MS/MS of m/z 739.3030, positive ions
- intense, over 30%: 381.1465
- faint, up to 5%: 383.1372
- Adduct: [2M+Na]+
- what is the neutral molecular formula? C19H23ClN4O
- Which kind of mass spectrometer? Bruker timsTOF Pro 2
- Which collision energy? 20 eV
- Collision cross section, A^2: 293.2
